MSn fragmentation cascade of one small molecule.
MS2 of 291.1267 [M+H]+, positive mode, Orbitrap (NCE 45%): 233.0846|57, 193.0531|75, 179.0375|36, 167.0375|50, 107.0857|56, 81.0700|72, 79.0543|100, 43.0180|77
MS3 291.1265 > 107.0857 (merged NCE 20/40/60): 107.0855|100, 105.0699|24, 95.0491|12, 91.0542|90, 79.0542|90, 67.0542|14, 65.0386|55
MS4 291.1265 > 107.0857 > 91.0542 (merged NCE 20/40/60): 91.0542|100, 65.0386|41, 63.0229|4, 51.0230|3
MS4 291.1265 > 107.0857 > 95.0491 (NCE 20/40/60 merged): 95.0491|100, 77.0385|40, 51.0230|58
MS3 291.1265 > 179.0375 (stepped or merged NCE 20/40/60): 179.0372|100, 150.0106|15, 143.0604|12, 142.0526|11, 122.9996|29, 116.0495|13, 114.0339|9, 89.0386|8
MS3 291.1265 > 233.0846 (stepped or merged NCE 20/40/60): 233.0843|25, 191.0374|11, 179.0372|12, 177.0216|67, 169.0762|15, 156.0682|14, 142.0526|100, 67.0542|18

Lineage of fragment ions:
C16H20ClN2O+ -(C8H9ClN2O)-> C8H11+ -(CH4)-> C7H7+
C16H20ClN2O+ -(C7H12O)-> C9H8ClN2+
C16H20ClN2O+ -(C3H6O)-> C13H14ClN2+
1. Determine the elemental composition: C16H19ClN2O
2. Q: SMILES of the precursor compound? Cc1c(N2C3CCC2CC(C)(O)C3)ccc(C#N)c1Cl
